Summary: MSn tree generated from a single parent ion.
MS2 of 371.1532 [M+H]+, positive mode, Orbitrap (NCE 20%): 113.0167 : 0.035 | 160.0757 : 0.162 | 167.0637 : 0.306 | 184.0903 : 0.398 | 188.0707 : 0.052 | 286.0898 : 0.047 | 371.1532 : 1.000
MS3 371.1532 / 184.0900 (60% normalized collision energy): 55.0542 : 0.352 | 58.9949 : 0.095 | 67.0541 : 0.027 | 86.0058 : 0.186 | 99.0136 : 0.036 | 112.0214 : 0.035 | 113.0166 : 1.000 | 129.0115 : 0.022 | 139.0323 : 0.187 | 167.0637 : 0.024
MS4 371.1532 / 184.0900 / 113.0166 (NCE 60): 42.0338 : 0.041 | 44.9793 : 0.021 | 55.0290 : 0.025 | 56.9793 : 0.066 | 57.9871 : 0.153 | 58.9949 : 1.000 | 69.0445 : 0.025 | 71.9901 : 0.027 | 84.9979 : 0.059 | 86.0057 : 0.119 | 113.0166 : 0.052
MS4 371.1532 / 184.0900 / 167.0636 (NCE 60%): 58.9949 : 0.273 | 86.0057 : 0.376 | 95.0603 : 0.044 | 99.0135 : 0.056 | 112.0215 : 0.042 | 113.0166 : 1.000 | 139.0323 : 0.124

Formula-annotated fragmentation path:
C19H23N4O2S+, minus C11H9NO2 gives C8H14N3S+, minus C4H9N gives C4H5N2S+
C19H23N4O2S+, minus C11H9NO2 gives C8H14N3S+, minus H3N gives C8H11N2S+
State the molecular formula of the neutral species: C19H22N4O2S. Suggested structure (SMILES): N1(c2nccs2)CCC(NC(=O)Cc2c[nH]c3ccc(OC)cc23)CC1.
